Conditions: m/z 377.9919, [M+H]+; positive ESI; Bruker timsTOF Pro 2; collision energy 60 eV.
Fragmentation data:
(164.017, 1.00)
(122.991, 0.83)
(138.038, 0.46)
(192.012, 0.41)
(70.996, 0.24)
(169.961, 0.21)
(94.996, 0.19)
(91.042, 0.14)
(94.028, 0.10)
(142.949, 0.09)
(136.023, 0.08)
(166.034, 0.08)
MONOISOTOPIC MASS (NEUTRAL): 376.9834. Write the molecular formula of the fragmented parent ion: C15H13BrN3O2S+. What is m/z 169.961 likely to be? C6H5BrN+. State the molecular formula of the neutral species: C15H12BrN3O2S. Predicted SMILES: c1c(C)cnc(NC(=O)c2nc(-c3ccco3)sc2C)c1Br.
